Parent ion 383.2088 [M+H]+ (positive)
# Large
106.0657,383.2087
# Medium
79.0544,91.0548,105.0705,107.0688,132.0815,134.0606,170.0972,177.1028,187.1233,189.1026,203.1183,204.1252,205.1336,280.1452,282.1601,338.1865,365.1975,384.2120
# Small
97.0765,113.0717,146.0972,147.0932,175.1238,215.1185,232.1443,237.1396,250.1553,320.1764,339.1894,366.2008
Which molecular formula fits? C21H26N4O3. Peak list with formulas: 187.1233 C12H15N2+, 134.0606 C8H8NO+, 132.0815 C9H10N+, 106.0657 C7H8N+, 91.0548 C7H7+. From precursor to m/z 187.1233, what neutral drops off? C9H12N2O3. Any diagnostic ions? 91.0548 = benzyl/tropylium. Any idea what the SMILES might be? NC(=O)C(c1ccccc1)N1CCN(C(C(N)=O)c2ccccc2)CC(O)C1. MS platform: Bruker timsTOF Pro 2. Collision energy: stepped 20/40/60 eV. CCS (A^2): 187.4.
